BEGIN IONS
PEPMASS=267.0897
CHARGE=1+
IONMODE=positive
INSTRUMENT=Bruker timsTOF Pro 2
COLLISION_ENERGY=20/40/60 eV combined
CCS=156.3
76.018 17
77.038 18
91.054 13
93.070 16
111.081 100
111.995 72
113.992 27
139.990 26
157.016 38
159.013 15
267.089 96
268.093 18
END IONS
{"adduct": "[M+H]+", "formula": "C13H15ClN2O2", "smiles": "O=C(NC1CC2OCCCC12)c1ccc(Cl)cn1", "name": "5-chloro-N-{2-oxabicyclo[4.2.0]octan-7-yl}pyridine-2-carboxamide"}
